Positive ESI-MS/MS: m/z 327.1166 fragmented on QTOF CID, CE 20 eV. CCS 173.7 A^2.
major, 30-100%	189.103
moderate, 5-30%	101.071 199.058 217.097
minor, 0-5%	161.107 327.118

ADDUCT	[M+H]+
FORMULA	C18H18N2O2S
NAME	4-[2-phenyl-2-(phenylsulfanyl)acetyl]piperazin-2-one
SMILES	O=C1CN(C(=O)C(Sc2ccccc2)c2ccccc2)CCN1
